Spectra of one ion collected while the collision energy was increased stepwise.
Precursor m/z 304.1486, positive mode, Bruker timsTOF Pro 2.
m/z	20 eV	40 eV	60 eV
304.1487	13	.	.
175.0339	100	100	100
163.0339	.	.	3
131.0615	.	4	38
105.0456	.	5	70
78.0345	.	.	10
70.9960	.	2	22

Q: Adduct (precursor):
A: [M+H]+
Q: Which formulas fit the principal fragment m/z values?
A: 175.0339 C9H7N2S+; 78.0345 C5H4N+
Q: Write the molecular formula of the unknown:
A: C16H21N3OS
Q: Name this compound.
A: [(2S,4S)-2-methyl-1-{[2-(pyridin-2-yl)-1,3-thiazol-5-yl]methyl}piperidin-4-yl]methanol
Q: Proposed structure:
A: CC1CC(CO)CCN1Cc1cnc(-c2ccccn2)s1
